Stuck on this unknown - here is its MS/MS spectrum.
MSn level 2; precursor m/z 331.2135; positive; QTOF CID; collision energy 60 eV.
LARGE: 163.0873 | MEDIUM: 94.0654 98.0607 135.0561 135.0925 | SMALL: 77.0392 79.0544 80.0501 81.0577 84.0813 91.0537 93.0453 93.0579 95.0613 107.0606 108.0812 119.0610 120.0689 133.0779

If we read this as [M+H]+, the neutral should be 331.2135 - 1.0073 = 330.2062 Da.
There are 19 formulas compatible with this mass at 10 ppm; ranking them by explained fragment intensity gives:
C11H23FN10O +6.6 ppm, 99%
C18H26N4O2 +2.0 ppm, 97%
C15H27FN4O3 -1.5 ppm, 28%
Candidate C18H26N4O2 preferred (+2.0 ppm, RDBE 8); candidates such as C11H23FN10O achieve the same coverage only with more heteroatom kinds.
With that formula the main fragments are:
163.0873 C9H11N2O+, loss of C9H16N2O
135.0925 C8H11N2+, loss of C10H16N2O2
135.0561 C7H7N2O+, loss of C11H20N2O
98.0607 C5H8NO+, loss of C13H19N3O
94.0654 C6H8N+, loss of C12H19N3O2
93.0453 C5H5N2+, loss of C13H22N2O2
84.0813 C5H10N+, loss of C13H17N3O2
For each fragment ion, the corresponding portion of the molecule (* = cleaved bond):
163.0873 *C(=O)c1c2c(nn1C)CCCC2
135.0925 *c1c2c(nn1C)CCCC2
98.0607 *C(=O)N1CCCC1
Confirmed: Cn1nc2c(c1C(=O)N1CCC(C(=O)N3CCCC3)C1)CCCC2 (C18H26N4O2).
